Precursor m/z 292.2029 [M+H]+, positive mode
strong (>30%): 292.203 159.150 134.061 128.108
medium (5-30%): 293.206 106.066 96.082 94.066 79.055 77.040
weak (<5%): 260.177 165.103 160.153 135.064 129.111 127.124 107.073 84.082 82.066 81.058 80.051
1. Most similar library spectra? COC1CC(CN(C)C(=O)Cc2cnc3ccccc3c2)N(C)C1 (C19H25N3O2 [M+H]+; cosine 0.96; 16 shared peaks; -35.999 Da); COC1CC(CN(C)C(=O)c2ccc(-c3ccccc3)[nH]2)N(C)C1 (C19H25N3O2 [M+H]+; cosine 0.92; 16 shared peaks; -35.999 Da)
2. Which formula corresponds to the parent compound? C16H25N3O2
3. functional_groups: amide; methoxy; tertiary amine; pyridine; pyrrolidine
4. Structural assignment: COC1CC(CN(C)C(=O)Cc2ccc(C)nc2)N(C)C1
5. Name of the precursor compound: N-{[(2S,4S)-4-methoxy-1-methylpyrrolidin-2-yl]methyl}-N-methyl-2-(6-methylpyridin-3-yl)acetamide
6. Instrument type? Bruker timsTOF Pro 2
7. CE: stepped 20/40/60 eV
8. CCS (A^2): 168.4
